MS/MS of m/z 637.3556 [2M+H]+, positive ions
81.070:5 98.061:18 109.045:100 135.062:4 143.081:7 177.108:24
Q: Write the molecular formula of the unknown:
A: C18H23FN2O2
Q: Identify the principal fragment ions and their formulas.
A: 143.081 C6H11N2O2+, 109.045 C7H6F+, 98.061 C5H8NO+, 81.070 C6H9+
Q: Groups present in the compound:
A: amide, lactam, benzene ring, aryl fluoride
Q: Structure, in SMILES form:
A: CN1C(=O)CCC1C(=O)NC(c1ccc(F)cc1)C1CCCC1
Q: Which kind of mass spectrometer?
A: Bruker timsTOF Pro 2
Q: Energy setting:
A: 60 eV
Q: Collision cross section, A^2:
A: 268.1
